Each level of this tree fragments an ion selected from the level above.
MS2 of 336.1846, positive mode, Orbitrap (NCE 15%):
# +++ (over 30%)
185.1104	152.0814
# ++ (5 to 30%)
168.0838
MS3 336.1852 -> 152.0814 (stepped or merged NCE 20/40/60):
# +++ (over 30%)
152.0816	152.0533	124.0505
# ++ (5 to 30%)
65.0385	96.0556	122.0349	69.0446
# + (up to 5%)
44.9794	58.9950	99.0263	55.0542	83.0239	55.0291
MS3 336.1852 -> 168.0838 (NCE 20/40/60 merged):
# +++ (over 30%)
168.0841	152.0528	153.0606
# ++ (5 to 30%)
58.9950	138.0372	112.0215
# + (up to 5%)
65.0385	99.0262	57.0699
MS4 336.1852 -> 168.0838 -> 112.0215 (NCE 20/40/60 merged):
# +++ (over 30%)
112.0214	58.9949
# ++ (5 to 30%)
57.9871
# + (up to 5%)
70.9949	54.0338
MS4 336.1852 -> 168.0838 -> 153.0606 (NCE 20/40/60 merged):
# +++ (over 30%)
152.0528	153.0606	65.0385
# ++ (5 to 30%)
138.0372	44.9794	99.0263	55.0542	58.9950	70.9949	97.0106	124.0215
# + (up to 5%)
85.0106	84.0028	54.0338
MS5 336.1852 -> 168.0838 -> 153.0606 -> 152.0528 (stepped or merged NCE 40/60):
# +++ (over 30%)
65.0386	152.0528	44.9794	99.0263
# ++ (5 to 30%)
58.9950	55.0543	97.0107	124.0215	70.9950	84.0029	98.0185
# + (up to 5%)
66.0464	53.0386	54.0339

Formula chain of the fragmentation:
C16H26N5OS+ -(C9H16N2S)-> C7H10N3O+
C16H26N5OS+ -(C7H12N4O)-> C9H14NS+ -(C4H8)-> C5H6NS+
C16H26N5OS+ -(C7H12N4O)-> C9H14NS+ -(CH3)-> C8H11NS+ -(H)-> C8H10NS+
Precursor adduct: [M+H]+. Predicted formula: C16H25N5OS. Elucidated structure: CCc1cc(NC(=O)NC(C)c2nc(C(C)(C)C)cs2)n(C)n1.
